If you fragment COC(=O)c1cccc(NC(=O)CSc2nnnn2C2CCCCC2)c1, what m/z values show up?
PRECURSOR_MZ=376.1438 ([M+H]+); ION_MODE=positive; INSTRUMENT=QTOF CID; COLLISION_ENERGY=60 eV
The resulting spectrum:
92.0495 | 32 <C6H6N+>
93.0574 | 31 <C6H7N+>
104.0499 | 19 <C7H6N+>
109.0108 | 22
115.0076 | 23 <C2H3N4S+>
120.0449 | 55 <C7H6NO+>
122.0063 | 81
122.9905 | 57
124.0221 | 24
132.0448 | 22 <C8H6NO+>
136.0220 | 96 <C7H6NS+>
146.0242 | 22 <C8H4NO2+>
150.0013 | 100
152.0170 | 26
152.0713 | 21 <C8H10NO2+>
164.0182 | 23 <C8H6NOS+>
